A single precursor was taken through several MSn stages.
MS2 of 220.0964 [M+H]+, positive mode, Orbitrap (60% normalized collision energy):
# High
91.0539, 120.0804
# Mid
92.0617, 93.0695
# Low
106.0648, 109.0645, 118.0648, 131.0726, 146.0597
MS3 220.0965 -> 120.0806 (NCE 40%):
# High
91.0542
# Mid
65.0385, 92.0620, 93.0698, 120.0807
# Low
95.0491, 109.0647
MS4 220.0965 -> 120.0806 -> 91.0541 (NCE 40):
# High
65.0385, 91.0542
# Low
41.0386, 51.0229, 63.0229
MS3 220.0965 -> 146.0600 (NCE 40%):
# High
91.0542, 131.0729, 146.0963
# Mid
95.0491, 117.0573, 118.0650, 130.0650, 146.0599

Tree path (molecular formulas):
C12H14NO3+ -(C4H4O3)-> C8H10N+ -(CH3N)-> C7H7+
C12H14NO3+ -(C3H6O2)-> C9H8NO+
What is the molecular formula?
C12H13NO3
Canonical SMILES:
O=C(O)C1CC(=O)N(c2ccccc2C)C1
